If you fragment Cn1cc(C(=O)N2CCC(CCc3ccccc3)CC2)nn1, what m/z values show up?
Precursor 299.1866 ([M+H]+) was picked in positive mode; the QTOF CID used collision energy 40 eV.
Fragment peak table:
strong (>30%): 84.0451 [C4H6NO+] 91.0546 [C7H7+] 188.1440 [C13H18N+]
medium (5-30%): 70.0663 [C4H8N+] 82.0658 [C5H8N+] 105.0704 [C8H9+] 117.0703 [C9H9+] 129.0705 [C10H9+]
